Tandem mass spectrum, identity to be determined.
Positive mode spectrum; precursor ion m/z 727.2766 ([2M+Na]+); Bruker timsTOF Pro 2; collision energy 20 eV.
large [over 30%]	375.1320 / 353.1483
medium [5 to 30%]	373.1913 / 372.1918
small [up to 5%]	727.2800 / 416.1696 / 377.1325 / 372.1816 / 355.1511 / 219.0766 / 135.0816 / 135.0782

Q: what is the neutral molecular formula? C20H20N2O4. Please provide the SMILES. COc1ccccc1C(C)NC(=O)c1cccc(N2C(=O)CCC2=O)c1.
